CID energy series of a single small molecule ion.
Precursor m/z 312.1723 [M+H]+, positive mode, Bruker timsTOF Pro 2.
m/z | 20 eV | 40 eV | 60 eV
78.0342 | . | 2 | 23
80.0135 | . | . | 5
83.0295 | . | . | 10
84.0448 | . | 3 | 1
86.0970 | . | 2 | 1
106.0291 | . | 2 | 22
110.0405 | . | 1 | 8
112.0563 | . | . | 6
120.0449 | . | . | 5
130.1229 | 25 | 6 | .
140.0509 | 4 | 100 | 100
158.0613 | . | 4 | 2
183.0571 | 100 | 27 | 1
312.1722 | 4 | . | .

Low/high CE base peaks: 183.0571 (C8H8FN2O2+) / 140.0509 (C7H7FNO+).
Main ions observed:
183.0571 C8H8FN2O2+; 140.0509 C7H7FNO+; 130.1229 C7H16NO+; 106.0291 C6H4NO+; 78.0342 C5H4N+
Formula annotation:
C15H22FN3O3
Molecular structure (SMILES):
O1CCCN(C(=O)NCc2nccc(OC)c2F)CC1CC
Q: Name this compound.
2-ethyl-N-[(3-fluoro-4-methoxypyridin-2-yl)methyl]-1,4-oxazepane-4-carboxamide
